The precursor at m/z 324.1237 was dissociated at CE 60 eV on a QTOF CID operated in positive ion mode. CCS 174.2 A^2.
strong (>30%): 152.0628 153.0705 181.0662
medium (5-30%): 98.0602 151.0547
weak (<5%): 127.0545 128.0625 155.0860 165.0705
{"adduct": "[M+H]+", "formula": "C19H17NO4", "smiles": "O=C(Cc1cc2c(ccc3ccccc32)o1)NC1CC(C(=O)O)C1", "name": "(1s,3s)-3-(2-{naphtho[2,1-b]furan-2-yl}acetamido)cyclobutane-1-carboxylic acid"}
